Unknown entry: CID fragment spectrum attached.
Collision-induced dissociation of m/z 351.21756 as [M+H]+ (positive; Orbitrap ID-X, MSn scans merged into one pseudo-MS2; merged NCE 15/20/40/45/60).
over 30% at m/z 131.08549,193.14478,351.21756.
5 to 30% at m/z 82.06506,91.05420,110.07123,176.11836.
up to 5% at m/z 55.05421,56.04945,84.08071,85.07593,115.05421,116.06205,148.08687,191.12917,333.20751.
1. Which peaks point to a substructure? 91.05420 = benzyl/tropylium
2. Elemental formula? C21H26N4O
3. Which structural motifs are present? amide; benzene ring; piperidine
4. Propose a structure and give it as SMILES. O=C(Cc1ccc2c(c1)CCC2)N1CCC(c2nnc3n2CCC3)CC1
